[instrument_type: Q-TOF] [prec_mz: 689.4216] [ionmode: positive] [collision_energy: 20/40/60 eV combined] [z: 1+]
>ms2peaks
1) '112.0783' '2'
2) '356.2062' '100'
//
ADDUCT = [2M+Na]+
FORMULA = C17H27N5O2
FRAGMENTS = 356.2062 C17H27N5NaO2+
GROUPS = amide, methoxy, tertiary amine, pyrrolidine
SMILES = COC1CC(C(=O)N2CCCN(c3ccc(C)nn3)CC2)N(C)C1
